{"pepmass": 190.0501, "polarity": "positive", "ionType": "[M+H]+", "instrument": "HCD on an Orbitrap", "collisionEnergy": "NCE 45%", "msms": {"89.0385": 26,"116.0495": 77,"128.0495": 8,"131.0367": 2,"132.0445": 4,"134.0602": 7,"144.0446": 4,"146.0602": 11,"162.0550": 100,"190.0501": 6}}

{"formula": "C10H7NO3", "groups": "carboxylic acid; benzene ring; pyridine", "smiles": "O=C(O)c1ncc2ccccc2c1O", "name": "4-hydroxyisoquinoline-3-carboxylic acid"}
